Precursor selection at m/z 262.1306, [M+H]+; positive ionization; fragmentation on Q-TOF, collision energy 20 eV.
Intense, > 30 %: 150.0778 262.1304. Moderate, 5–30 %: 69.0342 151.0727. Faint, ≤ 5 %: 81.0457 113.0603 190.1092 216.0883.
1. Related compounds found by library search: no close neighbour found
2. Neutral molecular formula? C12H15N5O2
3. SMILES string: c1(CC2CCOC2)nc(-c2cnc(NC)cn2)no1
